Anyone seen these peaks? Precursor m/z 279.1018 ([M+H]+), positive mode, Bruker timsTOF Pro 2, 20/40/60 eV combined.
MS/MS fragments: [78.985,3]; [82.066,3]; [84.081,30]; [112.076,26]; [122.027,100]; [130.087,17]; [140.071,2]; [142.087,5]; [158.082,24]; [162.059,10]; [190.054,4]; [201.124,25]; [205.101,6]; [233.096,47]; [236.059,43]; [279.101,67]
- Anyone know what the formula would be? C10H18N2O5S
- Structure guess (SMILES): O=S(C)(=O)N(C)CC(=O)N1CCC(C)(C(=O)O)C1
